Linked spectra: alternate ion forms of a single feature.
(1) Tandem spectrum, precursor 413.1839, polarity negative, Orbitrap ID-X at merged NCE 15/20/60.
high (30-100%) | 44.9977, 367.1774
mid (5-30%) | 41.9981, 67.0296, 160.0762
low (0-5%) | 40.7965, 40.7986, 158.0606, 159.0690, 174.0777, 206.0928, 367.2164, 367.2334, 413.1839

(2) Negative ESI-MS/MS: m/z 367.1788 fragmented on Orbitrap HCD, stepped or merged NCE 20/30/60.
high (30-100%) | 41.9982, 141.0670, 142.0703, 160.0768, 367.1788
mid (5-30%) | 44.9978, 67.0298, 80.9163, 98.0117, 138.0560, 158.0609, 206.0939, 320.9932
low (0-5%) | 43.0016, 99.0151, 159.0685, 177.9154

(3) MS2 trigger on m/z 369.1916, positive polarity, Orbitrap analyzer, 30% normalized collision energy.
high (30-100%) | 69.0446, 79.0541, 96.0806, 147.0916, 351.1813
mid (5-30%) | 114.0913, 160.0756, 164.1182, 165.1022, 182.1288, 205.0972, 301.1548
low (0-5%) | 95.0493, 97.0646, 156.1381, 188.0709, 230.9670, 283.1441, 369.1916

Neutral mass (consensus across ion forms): 368.1857 from 413.1839 as [M+HCOO]-, 368.1861 from 367.1788 as [M-H]-, 368.1843 from 369.1916 as [M+H]+
FORMULA	C20H24N4O3
FRAGMENTS	from the [M+H]+ precursor, 351.1813 C20H23N4O2+, 147.0916 C9H11N2+, 96.0806 C6H10N+, 79.0541 C6H7+, 69.0446 C3H5N2+
SMILES	c1c(CC(=O)NC2CC(Cn3cccn3)CC2O)ccc2c1CCC(=O)N2
